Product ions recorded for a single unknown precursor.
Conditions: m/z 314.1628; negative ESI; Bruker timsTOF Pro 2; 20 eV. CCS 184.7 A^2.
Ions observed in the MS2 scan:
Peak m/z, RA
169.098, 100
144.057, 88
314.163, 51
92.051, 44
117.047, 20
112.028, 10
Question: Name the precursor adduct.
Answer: [M-H]-
Question: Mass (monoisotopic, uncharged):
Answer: 315.1695
Question: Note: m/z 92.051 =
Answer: C6H6N-
Question: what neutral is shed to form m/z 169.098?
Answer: C8H7N3
Question: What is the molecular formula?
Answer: C16H21N5O2
Question: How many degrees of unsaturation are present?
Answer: 9
Question: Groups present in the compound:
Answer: amide; benzene ring
Question: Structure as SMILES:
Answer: CNC(=O)C(CC(C)C)NC(=O)c1cnn(-c2ccccc2)n1
